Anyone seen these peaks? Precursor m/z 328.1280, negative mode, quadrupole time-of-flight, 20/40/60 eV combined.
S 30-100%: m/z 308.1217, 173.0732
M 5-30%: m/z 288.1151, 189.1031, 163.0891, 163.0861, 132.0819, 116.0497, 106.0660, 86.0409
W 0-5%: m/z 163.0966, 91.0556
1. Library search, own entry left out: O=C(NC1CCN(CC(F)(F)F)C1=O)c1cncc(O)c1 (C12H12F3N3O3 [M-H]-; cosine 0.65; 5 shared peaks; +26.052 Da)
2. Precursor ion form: [M-H]-
3. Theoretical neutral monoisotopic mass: 329.1351
4. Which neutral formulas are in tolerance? C15H18F3N3O2 (+0.5 ppm), C16H22F2NO2P (-1.0 ppm), C18H20FN3S (-2.8 ppm); 48 CHNOPSFCl formulas within 10 ppm
5. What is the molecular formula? C15H18F3N3O2
6. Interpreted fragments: 308.1217 C15H16F2N3O2-; 189.1031 C11H13N2O-; 163.0861 C9H11N2O-; 132.0819 C9H10N-; 106.0660 C7H8N-
7. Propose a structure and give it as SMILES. CNC(=O)c1cc(C)ccc1NC1CCN(CC(F)(F)F)C1=O
